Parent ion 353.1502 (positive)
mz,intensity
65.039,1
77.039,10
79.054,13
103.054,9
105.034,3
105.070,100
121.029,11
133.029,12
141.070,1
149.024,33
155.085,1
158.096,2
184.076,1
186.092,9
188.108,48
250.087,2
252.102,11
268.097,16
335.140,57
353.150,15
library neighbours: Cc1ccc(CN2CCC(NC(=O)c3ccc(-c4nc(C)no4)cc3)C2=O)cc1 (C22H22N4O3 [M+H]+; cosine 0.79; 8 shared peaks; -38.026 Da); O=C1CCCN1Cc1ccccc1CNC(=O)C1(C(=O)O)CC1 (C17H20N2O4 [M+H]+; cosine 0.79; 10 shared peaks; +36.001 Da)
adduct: [M+H]+
neutral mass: 352.1423
candidate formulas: C13H26ClN4O3P (-0.5 ppm), C20H20N2O4 (+1.8 ppm), C8H20F4N8OS (+3.5 ppm), C20H23ClF2O (+6.7 ppm), C17H24N2O4S (-7.8 ppm); 76 CHNOPSFCl formulas within 10 ppm
formula: C20H20N2O4
fragments: 335.140 C20H19N2O3+, 188.108 C12H14NO+, 105.070 C8H9+
rdbe: 12
name: 3-[({3-[(2-oxopyrrolidin-1-yl)methyl]phenyl}methyl)carbamoyl]benzoic acid
smiles: O=C(O)c1cccc(C(=O)NCc2cccc(CN3CCCC3=O)c2)c1
instrument: Bruker timsTOF Pro 2
collision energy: stepped 20/40/60 eV
ccs: 175.2
